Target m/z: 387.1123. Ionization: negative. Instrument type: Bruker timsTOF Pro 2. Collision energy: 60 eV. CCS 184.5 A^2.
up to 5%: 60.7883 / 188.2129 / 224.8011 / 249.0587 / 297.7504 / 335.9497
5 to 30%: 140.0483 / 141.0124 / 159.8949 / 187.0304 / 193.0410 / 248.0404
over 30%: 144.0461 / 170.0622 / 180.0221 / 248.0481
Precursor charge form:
[M+HCOO]-
Formulas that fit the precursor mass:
C14H16F2N4O4 (+0.4 ppm), C9H22N6O4S2 (-0.9 ppm), C16H20ClFN2O3 (-1.6 ppm), C13H24Cl2N2O4 (+8.1 ppm); 74 CHNOPSFCl formulas within 10 ppm
From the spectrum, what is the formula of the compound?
C16H20ClFN2O3
Assign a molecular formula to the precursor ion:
C17H21ClFN2O5-
Which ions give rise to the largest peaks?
248.0481 C13H11ClNO2-, 180.0221 C9H7ClNO-
Molecular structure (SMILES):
C(=O)(c1ccc(C)c(Cl)c1F)N1CCCC(O)(CC(=O)NC)C1
